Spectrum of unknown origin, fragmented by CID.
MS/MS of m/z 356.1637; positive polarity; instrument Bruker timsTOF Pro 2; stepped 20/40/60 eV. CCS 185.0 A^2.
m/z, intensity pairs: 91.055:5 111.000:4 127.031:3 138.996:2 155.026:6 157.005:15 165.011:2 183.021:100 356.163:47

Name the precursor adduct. [M+H]+
Formula: C18H26ClNO4
Proposed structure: OCCC1(CCO)CCN(Cc2cc3c(cc2Cl)OCCO3)CC1
